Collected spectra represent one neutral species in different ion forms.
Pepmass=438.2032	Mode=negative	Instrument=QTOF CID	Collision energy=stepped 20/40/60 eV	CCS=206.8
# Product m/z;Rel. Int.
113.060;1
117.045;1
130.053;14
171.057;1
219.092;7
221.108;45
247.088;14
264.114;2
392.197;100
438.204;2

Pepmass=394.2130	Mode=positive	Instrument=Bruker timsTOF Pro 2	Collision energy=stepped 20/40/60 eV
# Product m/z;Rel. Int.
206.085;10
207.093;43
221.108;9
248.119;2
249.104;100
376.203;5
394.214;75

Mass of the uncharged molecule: 393.2050 from 438.2032 as [M+HCOO]-; 393.2057 from 394.2130 as [M+H]+.
1. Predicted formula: C23H27N3O3
2. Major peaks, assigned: from the [M+H]+ precursor, 376.203 C23H26N3O2+, 249.104 C16H13N2O+, 221.108 C15H13N2+, 207.093 C14H11N2+, 206.085 C14H10N2+
3. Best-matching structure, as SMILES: O=C(CCc1nc2ccccc2n1-c1ccccc1)NCC1(CO)CCOCC1
